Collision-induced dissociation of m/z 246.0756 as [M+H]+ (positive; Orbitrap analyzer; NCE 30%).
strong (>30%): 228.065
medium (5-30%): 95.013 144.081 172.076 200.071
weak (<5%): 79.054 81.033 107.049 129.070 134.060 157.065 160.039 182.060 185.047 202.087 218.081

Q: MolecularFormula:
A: C13H11NO4
Q: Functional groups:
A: carboxylic acid, amide, benzene ring, furan
Q: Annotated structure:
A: c1ccoc1C(=O)Nc1cc(C(=O)O)ccc1C
